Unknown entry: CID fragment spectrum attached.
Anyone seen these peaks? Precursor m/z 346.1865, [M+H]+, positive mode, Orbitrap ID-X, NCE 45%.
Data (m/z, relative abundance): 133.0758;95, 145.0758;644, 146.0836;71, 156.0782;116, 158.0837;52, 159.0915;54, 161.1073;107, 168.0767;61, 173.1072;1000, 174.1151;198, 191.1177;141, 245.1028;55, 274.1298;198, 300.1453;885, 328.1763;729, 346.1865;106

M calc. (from [M+H]+): 346.1865 - 1.0073 = 345.1792 Da
Formula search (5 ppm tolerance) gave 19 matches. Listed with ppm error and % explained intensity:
C12H24ClN9O 0.0 ppm, 56%
C11H24N9O2P +0.5 ppm, 81%
C15H25F2N5S -1.9 ppm, 50%
C17H23N5O3 -2.5 ppm, 100%
C15H22F3N5O +4.6 ppm, 54%
C17H23N5O3 was retained as the molecular formula: -2.5 ppm, RDBE 9, best fragment agreement.
Subformula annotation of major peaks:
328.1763 C17H22N5O2+, loss of water (H2O)
300.1453 C15H18N5O2+, loss of C2H6O
274.1298 C13H16N5O2+, loss of C4H8O
191.1177 C11H15N2O+, loss of C6H9N3O2
174.1151 C11H14N2+, loss of C6H10N3O3
173.1072 C11H13N2+, loss of C6H11N3O3
145.0758 C9H9N2+, loss of C8H15N3O3
Putative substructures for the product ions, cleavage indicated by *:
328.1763 *C1CCCN(c2cc(CNc3nc(OC)cc(OC)n3)ccn2)C1
191.1177 *Cc1ccnc(N2CCCC(O)C2)c1
174.1151 *Cc1ccnc(N2CCCC(*)C2)c1
173.1072 *Cc1ccnc(N2CCCC(*)C2)c1
The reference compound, COc1cc(OC)nc(NCc2ccnc(N3CCCC(O)C3)c2)n1, has the formula C17H23N5O3.
